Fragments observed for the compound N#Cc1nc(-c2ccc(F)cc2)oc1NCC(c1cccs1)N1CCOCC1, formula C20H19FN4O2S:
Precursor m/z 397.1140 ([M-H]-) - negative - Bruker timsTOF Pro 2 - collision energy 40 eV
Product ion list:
m/z 106.0047=12 C4N3O-, 201.0344=100
CCS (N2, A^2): 198.5
